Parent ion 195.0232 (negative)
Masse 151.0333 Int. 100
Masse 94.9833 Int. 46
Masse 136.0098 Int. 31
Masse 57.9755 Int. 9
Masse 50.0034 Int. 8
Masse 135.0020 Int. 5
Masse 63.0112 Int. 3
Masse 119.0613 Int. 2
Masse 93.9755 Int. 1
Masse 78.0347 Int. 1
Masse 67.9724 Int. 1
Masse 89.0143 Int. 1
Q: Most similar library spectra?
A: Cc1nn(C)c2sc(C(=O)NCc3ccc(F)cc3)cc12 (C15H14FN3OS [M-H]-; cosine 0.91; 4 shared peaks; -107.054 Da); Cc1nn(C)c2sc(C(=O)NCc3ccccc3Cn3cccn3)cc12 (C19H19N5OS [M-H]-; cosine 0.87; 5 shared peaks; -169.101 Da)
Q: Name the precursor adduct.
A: [M-H]-
Q: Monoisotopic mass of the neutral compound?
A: 196.0306
Q: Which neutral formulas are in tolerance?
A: C8H8N2O2S (-0.9 ppm), C6H2F2N6 (-2.2 ppm), C8H5F5 (-3.4 ppm), C5H6F2N2O4 (+4.7 ppm); 6 CHNOPSFCl formulas within 5 ppm
Q: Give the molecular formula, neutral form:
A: C8H8N2O2S
Q: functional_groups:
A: carboxylic acid, thiophene, pyrazole
Q: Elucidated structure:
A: Cc1nn(C)c2sc(C(=O)O)cc12
Q: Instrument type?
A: Orbitrap ID-X, MSn scans merged into one pseudo-MS2
Q: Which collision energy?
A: NCE 15/20/40/60 merged
